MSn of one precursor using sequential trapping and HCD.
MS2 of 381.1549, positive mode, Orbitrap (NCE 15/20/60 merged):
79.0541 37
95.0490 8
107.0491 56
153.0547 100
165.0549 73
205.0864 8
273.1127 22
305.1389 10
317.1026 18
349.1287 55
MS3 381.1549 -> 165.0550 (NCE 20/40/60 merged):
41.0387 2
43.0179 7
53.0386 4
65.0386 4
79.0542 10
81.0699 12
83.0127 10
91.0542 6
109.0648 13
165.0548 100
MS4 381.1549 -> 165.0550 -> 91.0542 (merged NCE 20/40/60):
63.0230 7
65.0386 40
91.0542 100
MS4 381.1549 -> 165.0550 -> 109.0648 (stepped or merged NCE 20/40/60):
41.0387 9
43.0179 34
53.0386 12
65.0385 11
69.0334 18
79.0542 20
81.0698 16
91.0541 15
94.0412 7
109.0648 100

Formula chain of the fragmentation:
C19H25O8+ -(C10H16O5)-> C9H9O3+ -(C2H2O3)-> C7H7+
C19H25O8+ -(C10H16O5)-> C9H9O3+ -(C2O2)-> C7H9O+
adduct	[M+H]+
formula	C19H24O8
smiles	C1(O)C(Oc2cc(C)c(C(=O)OC)c(O)c2C)=C(C)C(=O)C(O)C1(C)OC
